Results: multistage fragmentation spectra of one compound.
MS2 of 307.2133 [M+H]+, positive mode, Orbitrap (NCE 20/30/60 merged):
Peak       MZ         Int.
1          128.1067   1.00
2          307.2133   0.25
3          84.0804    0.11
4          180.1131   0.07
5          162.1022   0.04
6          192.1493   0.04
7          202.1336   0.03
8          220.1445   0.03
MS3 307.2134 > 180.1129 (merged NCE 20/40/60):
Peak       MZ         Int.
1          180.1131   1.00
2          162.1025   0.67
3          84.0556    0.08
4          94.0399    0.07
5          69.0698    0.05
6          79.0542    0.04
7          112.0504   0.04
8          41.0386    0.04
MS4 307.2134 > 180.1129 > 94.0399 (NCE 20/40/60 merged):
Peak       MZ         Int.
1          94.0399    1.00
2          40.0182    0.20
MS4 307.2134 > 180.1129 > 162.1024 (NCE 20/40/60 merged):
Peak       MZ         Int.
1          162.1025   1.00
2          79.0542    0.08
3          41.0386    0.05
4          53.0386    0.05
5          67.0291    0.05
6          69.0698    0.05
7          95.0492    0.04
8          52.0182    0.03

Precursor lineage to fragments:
C16H27N4O2+ -(C7H13NO)-> C9H14N3O+ -(C5H10O)-> C4H4N3+
C16H27N4O2+ -(C7H13NO)-> C9H14N3O+ -(H2O)-> C9H12N3+
So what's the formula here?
C16H26N4O2
Top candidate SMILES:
CC(C)(C(=O)Nc1cc(C2CCCC2)[nH]n1)N1CCOCC1
